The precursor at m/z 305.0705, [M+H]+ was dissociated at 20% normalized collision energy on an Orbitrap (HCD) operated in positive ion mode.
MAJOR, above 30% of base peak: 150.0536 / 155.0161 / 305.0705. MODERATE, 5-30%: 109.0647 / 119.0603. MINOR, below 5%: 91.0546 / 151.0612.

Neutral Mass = 304.0630
Precursor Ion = C13H13N4O3S+
Fragments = 155.0161 C7H7O2S+, 150.0536 C6H6N4O+
Formula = C13H12N4O3S
Rdbe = 10
Groups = benzene ring, furan
Smiles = Cc1ccc(S(=O)(=O)n2nc(-c3ccco3)nc2N)cc1
Name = 3-(2-furyl)-1-[(4-methylphenyl)sulfonyl]-1H-1,2,4-triazol-5-ylamine
